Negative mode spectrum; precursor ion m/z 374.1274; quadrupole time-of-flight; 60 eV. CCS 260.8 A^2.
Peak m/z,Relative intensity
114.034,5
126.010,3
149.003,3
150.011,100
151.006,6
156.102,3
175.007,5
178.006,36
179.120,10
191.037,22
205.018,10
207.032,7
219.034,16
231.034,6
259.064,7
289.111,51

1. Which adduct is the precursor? [M-H]-
2. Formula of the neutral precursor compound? C19H22ClN3O3
3. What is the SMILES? Cc1nn(-c2ccc(Cl)cc2)cc1C(=O)N1CCCC(CCC(=O)O)C1
